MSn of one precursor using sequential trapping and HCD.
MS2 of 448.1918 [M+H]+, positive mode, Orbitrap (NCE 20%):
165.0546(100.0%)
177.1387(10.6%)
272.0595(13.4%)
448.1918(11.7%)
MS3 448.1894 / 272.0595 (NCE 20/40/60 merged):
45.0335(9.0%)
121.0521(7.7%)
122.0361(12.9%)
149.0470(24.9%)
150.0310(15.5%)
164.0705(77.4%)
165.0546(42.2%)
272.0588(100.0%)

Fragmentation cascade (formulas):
C22H30N3O5S+, minus C11H16N2 gives C11H14NO5S+
formula	C22H29N3O5S
smiles	COc1cccc(OC)c1C(=O)NCCS(=O)(=O)N1CCN(Cc2ccccc2)CC1
